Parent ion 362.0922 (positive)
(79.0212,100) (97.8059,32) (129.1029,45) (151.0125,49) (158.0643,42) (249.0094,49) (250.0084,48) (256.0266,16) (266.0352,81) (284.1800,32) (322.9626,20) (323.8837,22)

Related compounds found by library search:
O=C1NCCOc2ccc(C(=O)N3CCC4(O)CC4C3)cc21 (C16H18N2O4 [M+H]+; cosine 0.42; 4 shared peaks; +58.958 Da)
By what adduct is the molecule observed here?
[M+H]+
Candidate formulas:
C15H15N5O4S (+1.2 ppm), C9H21Cl2N7O2S (-1.5 ppm), C10H16ClN9O2S (+3.6 ppm), C12H19N5O4S2 (-8.1 ppm); 112 CHNOPSFCl formulas within 10 ppm
Composition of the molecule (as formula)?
C15H15N5O4S
Report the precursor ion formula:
C15H16N5O4S+
Which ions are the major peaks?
266.0352 C9H8N5O3S+; 249.0094 C9H5N4O3S+
Give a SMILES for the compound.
O=C(NC1C=CC(CO)C1)c1ccc2c(c1)S(=O)(=O)Nc1ncnn1-2
Instrument:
Bruker timsTOF Pro 2
CE:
40 eV
Collision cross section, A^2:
206.3
